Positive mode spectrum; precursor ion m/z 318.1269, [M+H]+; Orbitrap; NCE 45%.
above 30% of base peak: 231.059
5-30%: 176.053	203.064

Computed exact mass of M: 317.1198. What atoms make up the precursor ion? C16H20N3O2S+. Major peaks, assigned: 231.059 C12H11N2OS+, 203.064 C11H11N2S+. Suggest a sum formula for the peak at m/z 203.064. C11H11N2S+. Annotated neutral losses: C4H9NO (morpholine) to 231.059. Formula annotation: C16H19N3O2S. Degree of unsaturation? 9. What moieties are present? amide; aniline nitrogen; pyridine; morpholine; thiophene. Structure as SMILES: Nc1nc2sc3c(c2cc1C(=O)N1CCOCC1)CCCC3.
